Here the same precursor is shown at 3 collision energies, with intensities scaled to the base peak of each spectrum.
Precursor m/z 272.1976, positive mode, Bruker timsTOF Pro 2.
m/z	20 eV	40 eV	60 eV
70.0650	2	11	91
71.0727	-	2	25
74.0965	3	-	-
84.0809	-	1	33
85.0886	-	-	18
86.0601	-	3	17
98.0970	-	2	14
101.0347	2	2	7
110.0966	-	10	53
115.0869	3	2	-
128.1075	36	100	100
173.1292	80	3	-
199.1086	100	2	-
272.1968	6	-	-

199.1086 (C9H15N2O3+) dominates at low energy and 128.1075 (C7H14NO+) at high energy.
Adduct: [M+H]+
Formula: C13H25N3O3
Smiles: C1(C)CN(CC(=O)NC(=O)NC(C)(C)C)CC(C)O1
